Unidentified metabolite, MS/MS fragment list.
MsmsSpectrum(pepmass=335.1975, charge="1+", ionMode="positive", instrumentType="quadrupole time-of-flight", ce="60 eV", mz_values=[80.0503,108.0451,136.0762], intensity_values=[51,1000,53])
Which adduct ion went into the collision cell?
[M+H]+
Major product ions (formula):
136.0762 C8H10NO+; 108.0451 C6H6NO+; 80.0503 C5H6N+
Composition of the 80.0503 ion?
C5H6N+
What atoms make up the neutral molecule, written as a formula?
C18H26N2O4
Structure, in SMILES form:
CCOc1ccc(CC(=O)N2CCOC(COCC3CC3)C2)nc1
